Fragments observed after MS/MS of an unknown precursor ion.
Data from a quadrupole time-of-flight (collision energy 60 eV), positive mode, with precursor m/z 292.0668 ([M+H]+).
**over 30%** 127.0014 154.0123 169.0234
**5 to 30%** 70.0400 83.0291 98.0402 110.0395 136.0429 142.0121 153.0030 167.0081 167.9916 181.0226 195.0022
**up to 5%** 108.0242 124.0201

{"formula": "C12H10FN5OS", "smiles": "O=C(CCn1cncn1)Nc1nc2ccc(F)cc2s1"}
